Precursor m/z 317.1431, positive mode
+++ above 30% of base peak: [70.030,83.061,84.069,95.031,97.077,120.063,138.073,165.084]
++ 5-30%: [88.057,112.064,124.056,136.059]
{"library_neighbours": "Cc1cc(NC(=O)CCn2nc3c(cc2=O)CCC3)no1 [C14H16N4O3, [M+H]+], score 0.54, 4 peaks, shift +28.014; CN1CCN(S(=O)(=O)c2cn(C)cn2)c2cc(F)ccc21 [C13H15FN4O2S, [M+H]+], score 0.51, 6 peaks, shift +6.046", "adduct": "[M+H]+", "formula": "C13H18F2N4O3", "precursor_ion": "C13H19F2N4O3+", "smiles": "O=C(c1nc(C2CC2)no1)N1CCN(CC(F)(F)CO)CC1", "name": "3-[4-(3-cyclopropyl-1,2,4-oxadiazole-5-carbonyl)piperazin-1-yl]-2,2-difluoropropan-1-ol", "instrument": "Bruker timsTOF Pro 2", "collision_energy": "60 eV"}
